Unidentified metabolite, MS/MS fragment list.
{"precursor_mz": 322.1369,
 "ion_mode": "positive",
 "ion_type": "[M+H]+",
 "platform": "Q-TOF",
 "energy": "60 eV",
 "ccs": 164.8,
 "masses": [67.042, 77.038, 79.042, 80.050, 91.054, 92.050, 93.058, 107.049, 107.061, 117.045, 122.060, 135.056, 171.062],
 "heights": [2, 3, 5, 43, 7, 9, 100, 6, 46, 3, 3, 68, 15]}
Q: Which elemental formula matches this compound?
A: C16H17F2N3O2
Q: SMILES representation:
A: c1(CNC(=O)NCc2cccc(OCC(F)F)c2)ccncc1
Q: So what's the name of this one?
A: 3-{[3-(2,2-difluoroethoxy)phenyl]methyl}-1-[(pyridin-4-yl)methyl]urea
